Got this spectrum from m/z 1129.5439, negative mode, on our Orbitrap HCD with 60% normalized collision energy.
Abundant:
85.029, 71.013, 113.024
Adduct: [M-H]-
Neutral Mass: 1130.5509
Formula: C55H86O24
Diagnostic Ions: 113.024 = hexuronic-acid or hexose ring fragment
Np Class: Terpenoids; Triterpenoids
Smiles: CC=C(C)C(=O)OC1C(O)C2(COC(C)=O)C(O)CC3(C)C(=CCC4C5(C)CCC(OC6OC(C(=O)O)C(OC7OC(CO)C(O)C(O)C7O)C(O)C6OC6OC(CO)C(O)C(O)C6O)C(C)(CO)C5CCC43C)C2CC1(C)C
Main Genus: Aesculus
